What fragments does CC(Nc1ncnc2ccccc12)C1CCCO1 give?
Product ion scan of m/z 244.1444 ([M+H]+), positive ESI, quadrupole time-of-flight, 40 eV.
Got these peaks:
# large (30-100%)
146.0717 [C8H8N3+]; 129.0449 [C8H5N2+]
# medium (5-30%)
145.0769; 99.0809 [C6H11O+]
# small (0-5%)
244.1447 [C14H18N3O+]; 172.0875 [C10H10N3+]; 158.0730 [C9H8N3+]; 157.0761 [C10H9N2+]; 131.0610 [C8H7N2+]; 119.0608; 102.0342
